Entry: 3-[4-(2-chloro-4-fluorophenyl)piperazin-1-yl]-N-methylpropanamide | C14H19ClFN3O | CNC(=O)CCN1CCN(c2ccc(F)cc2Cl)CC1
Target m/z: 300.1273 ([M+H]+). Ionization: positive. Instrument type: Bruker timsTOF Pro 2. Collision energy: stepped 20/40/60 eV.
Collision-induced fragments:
intense [> 30 %]: 156.002; 227.075; 300.128
moderate [5–30 %]: 70.065; 128.991; 184.033; 212.052
Ion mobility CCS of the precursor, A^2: 168.6
